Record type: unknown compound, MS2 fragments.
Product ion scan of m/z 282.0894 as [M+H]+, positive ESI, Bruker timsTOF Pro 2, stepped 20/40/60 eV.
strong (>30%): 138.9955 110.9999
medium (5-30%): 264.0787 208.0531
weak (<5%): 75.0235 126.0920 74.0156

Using [M+H]+, the arithmetic 282.0894 - 1.0073 gives 281.0821 Da for M.
Of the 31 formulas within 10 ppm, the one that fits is C14H16ClNO3 (+0.9 ppm, RDBE 7).
So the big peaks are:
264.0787 C14H15ClNO2+, loss of water (H2O)
208.0531 C11H11ClNO+, loss of C3H6O2
138.9955 C7H4ClO+, loss of C7H13NO2
110.9999 C6H4Cl+, loss of C8H13NO3
75.0235 C6H3+, loss of C8H14ClNO3
Fragment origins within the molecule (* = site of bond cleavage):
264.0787 *C(=O)C(C)CN(C(=O)c1ccccc1Cl)C1CC1
208.0531 *CN(C(=O)c1ccccc1Cl)C1CC1
138.9955 *C(=O)c1ccccc1Cl
110.9999 *c1ccccc1Cl
The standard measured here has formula C14H16ClNO3 and structure CC(CN(C(=O)c1ccccc1Cl)C1CC1)C(=O)O.
